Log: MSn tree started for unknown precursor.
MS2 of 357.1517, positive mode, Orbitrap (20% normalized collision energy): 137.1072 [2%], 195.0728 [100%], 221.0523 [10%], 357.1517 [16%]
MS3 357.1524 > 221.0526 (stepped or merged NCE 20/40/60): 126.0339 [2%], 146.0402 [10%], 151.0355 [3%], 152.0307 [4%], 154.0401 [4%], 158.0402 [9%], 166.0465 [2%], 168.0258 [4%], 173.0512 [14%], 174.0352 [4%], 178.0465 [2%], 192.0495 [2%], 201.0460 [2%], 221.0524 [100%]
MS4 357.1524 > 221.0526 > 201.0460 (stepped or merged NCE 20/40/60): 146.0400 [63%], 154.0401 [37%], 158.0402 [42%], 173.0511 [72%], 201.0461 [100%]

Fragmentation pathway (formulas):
C19H19F2N4O+ -(C8H12N2)-> C11H7F2N2O+ -(FH)-> C11H6FN2O+
Q: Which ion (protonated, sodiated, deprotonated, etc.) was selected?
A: [M+H]+
Q: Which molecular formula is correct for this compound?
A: C19H18F2N4O
Q: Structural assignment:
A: Cc1cc(NC(=O)Nc2ccc(N(C)C)cc2)c2cc(F)cc(F)c2n1
